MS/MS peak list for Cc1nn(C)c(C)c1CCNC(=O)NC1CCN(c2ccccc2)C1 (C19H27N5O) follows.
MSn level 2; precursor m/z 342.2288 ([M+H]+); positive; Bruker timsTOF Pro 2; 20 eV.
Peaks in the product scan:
  137.108/13 <C8H13N2+>
  146.097/16 <C10H12N+>
  154.135/23 <C8H16N3+>
  163.124/100 <C10H15N2+>
  180.114/30 <C9H14N3O+>
  189.103/26 <C11H13N2O+>
  342.229/67 <C19H28N5O+>
CCS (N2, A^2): 178.8
